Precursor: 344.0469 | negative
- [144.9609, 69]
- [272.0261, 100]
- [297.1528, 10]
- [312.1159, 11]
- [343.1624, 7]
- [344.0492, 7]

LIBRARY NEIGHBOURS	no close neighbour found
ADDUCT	[M-H]-
CANDIDATE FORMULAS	C11H18ClF2N3OS2 (-1.8 ppm), C15H17Cl2NO4 (+2.1 ppm), C13H19Cl2F2NOS (+2.7 ppm), C11H12F5N3O2S (-8.3 ppm); 108 CHNOPSFCl formulas within 10 ppm
FORMULA	C15H17Cl2NO4
PRECURSOR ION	C15H16Cl2NO4-
RDBE	7
GROUPS	carboxylic acid, amide, benzene ring, aryl chloride
SMILES	O=C(O)CCN(C(=O)c1cc(Cl)ccc1Cl)C1CCOCC1
INSTRUMENT	Bruker timsTOF Pro 2
COLLISION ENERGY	stepped 20/40/60 eV
CCS	186.0
